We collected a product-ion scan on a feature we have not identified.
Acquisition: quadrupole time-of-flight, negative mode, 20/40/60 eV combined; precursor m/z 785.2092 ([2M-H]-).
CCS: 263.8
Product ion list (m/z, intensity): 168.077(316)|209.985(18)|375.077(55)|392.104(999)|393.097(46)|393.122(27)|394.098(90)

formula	C18H20ClN3O5
name	8-[2-(9-chloro-3,4-dihydro-2H-1,5-benzodioxepin-7-yl)acetyl]-1,3,8-triazaspiro[4.5]decane-2,4-dione
smiles	O=C1NC(=O)C2(CCN(C(=O)Cc3cc(Cl)c4c(c3)OCCCO4)CC2)N1
